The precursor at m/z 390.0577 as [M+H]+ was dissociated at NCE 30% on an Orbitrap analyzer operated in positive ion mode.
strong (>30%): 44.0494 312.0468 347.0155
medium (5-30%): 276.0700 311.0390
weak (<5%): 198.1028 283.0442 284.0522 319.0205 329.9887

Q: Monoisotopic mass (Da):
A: 389.0498
Q: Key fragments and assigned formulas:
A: 347.0155 C17H10Cl2FN2O+; 319.0205 C16H10Cl2FN2+; 44.0494 C2H6N+
Q: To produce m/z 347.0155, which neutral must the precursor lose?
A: C2H5N
Q: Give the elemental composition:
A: C19H14Cl2FN3O
Q: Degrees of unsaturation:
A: 13
Q: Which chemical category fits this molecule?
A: Harmala alkaloids
Q: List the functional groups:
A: lactam, secondary amine, benzene ring, indole, aryl fluoride, aryl chloride
Q: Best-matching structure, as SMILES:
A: CC1Cc2c([nH]c3cc(Cl)c(F)cc23)C2(N1)C(=O)Nc1ccc(Cl)cc12
Q: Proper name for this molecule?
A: Cipargamin
